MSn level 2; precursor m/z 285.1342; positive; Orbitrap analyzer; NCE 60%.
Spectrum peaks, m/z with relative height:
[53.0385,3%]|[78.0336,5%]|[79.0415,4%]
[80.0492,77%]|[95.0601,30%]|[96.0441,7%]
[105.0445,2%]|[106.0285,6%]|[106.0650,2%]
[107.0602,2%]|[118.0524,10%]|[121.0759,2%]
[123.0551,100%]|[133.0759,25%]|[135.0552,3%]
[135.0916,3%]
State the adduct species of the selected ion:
[M+H]+
Mass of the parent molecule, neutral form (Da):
284.1273
Ion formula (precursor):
C15H17N4O2+
Fragment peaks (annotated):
133.0759 C8H9N2+; 123.0551 C6H7N2O+; 118.0524 C7H6N2+; 95.0601 C5H7N2+; 80.0492 C5H6N+
Which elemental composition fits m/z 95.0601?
C5H7N2+
What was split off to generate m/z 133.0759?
C7H8N2O2
MolecularFormula:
C15H16N4O2
From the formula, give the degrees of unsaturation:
10
Annotated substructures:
amide, pyridine, pyrimidine
SMILES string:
O=C(NC1(c2ncccn2)CCOCC1)c1ccncc1
